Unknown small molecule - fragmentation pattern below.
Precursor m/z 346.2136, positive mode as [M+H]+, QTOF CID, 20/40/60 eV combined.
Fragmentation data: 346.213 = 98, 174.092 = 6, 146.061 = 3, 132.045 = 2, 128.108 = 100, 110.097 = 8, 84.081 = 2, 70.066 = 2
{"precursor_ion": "C19H28N3O3+", "formula": "C19H27N3O3", "smiles": "CC1CN(CC(=O)NCc2cccc(NC(=O)C3CC3)c2)CC(C)O1", "name": "N-(3-{[2-(2,6-dimethylmorpholin-4-yl)acetamido]methyl}phenyl)cyclopropanecarboxamide"}
